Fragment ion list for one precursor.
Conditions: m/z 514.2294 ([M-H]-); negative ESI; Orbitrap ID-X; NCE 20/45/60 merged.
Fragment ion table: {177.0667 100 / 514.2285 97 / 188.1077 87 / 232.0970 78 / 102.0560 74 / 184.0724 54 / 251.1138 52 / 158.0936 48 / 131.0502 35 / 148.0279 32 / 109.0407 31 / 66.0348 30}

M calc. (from [M-H]-): 514.2294 + 1.0073 = 515.2367 Da
With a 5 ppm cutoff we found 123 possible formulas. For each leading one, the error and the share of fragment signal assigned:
C26H34FN5O3S +0.1 ppm, 100%
C19H34N9O6P -0.6 ppm, 100%
C25H36ClF2N3O4 +0.8 ppm, 100%
C20H34ClN9O5 -0.9 ppm, 100%
C25H33N5O7 -2.6 ppm, 100%
Result: C25H33N5O7 (-2.6 ppm, RDBE 12). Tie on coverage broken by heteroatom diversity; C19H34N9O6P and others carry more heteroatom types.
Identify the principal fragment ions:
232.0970 C13H14NO3-, loss of C12H18N4O4
188.1077 C12H14NO-, loss of C13H18N4O6
184.0724 C7H10N3O3-, loss of C18H22N2O4
177.0667 C9H9N2O2-, loss of C16H23N3O5
158.0936 C6H12N3O2-, loss of C19H20N2O5
131.0502 C9H7O-, loss of C16H25N5O6
102.0560 C4H8NO2-, loss of C21H24N4O5
Candidate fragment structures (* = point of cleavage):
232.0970 *C(CC(=O)NC(CC)C(=O)O)c1ccccc1
188.1077 *C(CC)NC(=O)CC(*)c1ccccc1
184.0724 *NC(=O)C(CO)NC(=O)C(CC)N*
177.0667 *C(=O)C(CC)NC(=O)c1ccc[nH]1
Hit: Asterinin D, C25H33N5O7, CCC(NC(=O)CC(NC(=O)C(CO)NC(=O)C(CC)NC(=O)c1ccc[nH]1)c1ccccc1)C(=O)O
Is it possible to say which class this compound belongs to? Organic acids and derivatives > Peptidomimetics > Hybrid peptides
